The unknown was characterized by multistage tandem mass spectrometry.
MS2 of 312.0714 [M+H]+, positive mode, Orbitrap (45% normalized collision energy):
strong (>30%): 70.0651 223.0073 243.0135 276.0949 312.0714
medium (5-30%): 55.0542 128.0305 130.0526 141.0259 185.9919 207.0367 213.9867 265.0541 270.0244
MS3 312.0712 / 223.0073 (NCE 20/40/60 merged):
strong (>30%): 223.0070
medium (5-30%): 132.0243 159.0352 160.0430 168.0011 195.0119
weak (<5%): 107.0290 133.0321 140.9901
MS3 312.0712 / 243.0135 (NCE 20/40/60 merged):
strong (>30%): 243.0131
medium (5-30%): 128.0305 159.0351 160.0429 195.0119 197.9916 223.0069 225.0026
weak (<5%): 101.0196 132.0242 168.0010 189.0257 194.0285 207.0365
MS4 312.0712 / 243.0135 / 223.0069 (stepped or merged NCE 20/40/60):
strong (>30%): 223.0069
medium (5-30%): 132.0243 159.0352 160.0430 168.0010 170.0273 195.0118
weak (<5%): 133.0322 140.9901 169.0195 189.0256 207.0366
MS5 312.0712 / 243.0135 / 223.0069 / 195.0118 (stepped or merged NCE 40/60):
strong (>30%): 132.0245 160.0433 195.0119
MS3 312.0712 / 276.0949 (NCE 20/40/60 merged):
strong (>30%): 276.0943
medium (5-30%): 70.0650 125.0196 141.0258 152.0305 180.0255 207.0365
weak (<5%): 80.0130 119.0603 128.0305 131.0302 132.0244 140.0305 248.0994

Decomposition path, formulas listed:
C14H13ClF2N3O+, minus C4H8FN gives C10H5ClFN2O+
C14H13ClF2N3O+, minus C4H7N gives C10H6ClF2N2O+, minus FH gives C10H5ClFN2O+, minus CO gives C9H5ClFN2+
C14H13ClF2N3O+, minus ClH gives C14H12F2N3O+
Formula	C14H12ClF2N3O
Smiles	O=c1c(Cl)c(N2CCCC2)cnn1-c1ccc(F)cc1F
